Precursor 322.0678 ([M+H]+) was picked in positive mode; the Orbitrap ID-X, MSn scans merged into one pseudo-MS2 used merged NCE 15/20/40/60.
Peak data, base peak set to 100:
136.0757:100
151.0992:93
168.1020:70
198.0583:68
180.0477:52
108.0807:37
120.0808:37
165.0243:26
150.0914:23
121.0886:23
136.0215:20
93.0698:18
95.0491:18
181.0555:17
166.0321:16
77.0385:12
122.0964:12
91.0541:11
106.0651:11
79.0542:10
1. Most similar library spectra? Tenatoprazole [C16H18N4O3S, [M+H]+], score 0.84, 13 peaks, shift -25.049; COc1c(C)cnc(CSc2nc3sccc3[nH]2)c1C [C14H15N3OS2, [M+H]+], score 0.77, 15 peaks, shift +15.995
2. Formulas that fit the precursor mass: C14H15N3O2S2 (-0.1 ppm), C10H12FN3O8 (-1.0 ppm), C9H18F2NO5PS (-1.9 ppm); 38 CHNOPSFCl formulas within 5 ppm
3. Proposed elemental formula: C14H15N3O2S2
4. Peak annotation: 198.0583 C9H12NO2S+, 180.0477 C9H10NOS+, 151.0992 C9H13NO+, 136.0757 C8H10NO+, 108.0807 C7H10N+
5. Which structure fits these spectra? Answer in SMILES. s1ccc2[nH]c([S+]([O-])Cc3ncc(C)c(OC)c3C)nc12
